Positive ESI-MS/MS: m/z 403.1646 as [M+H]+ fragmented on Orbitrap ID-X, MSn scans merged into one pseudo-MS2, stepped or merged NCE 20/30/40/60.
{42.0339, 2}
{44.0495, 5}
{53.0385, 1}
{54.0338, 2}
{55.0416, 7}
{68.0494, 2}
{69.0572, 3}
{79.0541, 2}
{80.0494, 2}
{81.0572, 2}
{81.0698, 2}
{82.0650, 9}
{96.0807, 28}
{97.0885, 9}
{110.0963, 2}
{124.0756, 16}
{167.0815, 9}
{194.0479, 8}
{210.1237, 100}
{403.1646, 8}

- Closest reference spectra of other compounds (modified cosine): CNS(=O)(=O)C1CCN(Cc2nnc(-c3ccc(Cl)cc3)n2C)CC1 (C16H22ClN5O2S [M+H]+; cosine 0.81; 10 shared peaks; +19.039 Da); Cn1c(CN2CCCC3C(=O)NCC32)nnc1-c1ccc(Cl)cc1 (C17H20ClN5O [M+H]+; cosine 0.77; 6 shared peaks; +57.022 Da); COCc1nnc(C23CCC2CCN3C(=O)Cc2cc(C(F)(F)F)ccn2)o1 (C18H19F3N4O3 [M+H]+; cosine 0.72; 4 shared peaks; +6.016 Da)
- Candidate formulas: C19H23ClN6O2 (+0.6 ppm), C16H23F5N2O4 (-1.2 ppm), C18H27ClF4O3 (-2.9 ppm), C23H25F2O2P (+3.2 ppm); 68 CHNOPSFCl formulas within 5 ppm
- Chemical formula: C19H23ClN6O2
- Elemental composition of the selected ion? C19H24ClN6O2+
- Output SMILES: Cn1c(CN2CCC(C3(C)NC(=O)NC3=O)CC2)nnc1-c1ccc(Cl)cc1
